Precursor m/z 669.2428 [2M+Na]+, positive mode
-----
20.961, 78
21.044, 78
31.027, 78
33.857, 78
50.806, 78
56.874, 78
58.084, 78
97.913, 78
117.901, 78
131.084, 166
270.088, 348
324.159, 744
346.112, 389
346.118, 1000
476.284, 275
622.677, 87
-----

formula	C18H17N3O3
smiles	COc1ccccc1-c1noc(-c2ccnc(OC3CCC3)c2)n1
instrument	Bruker timsTOF Pro 2
collision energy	stepped 20/40/60 eV
ccs	253.4
